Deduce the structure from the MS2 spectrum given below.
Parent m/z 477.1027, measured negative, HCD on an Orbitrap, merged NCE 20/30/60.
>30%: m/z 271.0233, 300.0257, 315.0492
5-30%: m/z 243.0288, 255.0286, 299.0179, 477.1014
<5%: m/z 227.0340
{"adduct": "[M-H]-", "neutral_mass": "478.1111", "precursor_ion": "C22H21O12-", "fragments": "315.0492 C16H11O7-, 300.0257 C15H8O7-, 299.0179 C15H7O7-, 271.0233 C14H7O6-, 255.0286 C14H7O5-", "neutral_losses": "C6H10O5 (an anhydrohexose) to 315.0492", "formula": "C22H22O12", "rdbe": "12", "class": "Phenylpropanoids and polyketides > Flavonoids > Flavonoid glycosides", "groups": "phenol; alcohol; methoxy; glycoside; benzene ring", "smiles": "c1c(O)cc2oc(-c3ccc(O)c(OC4OC(CO)C(O)C(O)C4O)c3)c(OC)c(=O)c2c1O"}
